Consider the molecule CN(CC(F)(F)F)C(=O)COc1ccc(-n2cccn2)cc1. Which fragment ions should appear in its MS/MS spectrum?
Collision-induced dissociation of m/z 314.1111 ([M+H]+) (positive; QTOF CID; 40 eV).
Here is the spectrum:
TALL [>30%] at m/z 131.061 159.056 160.063.
MEDIUM [5-30%] at m/z 104.050 118.065 126.052 132.063 133.052 143.060 145.076 154.048 173.071.
Ion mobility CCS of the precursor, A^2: 170.3
